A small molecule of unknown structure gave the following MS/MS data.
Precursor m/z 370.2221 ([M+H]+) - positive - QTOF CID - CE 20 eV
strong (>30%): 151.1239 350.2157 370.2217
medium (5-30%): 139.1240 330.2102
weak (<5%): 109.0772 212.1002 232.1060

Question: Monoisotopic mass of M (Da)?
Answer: 369.2140
Question: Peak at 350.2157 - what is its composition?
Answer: C18H26F2N5+
Question: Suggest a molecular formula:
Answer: C18H26F3N5
Question: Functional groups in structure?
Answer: secondary amine, imidazole, pyrazole, trifluoromethyl
Question: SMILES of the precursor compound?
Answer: CCCn1nc(C)c(CNCC2CCc3nc(C(F)(F)F)cn3C2)c1C
